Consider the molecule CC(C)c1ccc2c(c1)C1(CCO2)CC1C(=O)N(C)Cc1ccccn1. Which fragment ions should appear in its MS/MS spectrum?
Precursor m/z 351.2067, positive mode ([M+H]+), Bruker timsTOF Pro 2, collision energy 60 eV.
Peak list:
30-100%: 80.050, 92.050, 115.055, 123.092, 131.086, 141.071, 144.058, 159.081, 169.066, 187.077 | 5-30%: 91.055, 131.050
